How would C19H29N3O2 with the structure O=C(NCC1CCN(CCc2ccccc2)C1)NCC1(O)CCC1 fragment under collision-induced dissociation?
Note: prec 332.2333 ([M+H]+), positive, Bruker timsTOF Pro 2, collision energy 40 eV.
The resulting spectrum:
strong: m/z 105.070	231.150
medium: m/z 139.087	186.129	188.144	205.171
weak: m/z 79.054	84.081	103.055	127.087	134.097	165.102	193.134
